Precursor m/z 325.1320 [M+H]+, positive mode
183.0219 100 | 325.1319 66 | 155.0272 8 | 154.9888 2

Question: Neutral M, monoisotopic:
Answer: 324.1241
Question: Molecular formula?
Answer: C16H21ClN2O3
Question: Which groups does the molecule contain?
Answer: amide, tertiary amine, benzene ring, morpholine, pyrrolidine, aryl chloride
Question: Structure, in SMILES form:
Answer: C(C)Oc1cc(Cl)ccc1C(=O)N1CC2OCCN(C)C2C1
Question: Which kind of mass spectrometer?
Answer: Bruker timsTOF Pro 2
Question: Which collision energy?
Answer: 20 eV
Question: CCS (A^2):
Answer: 203.0
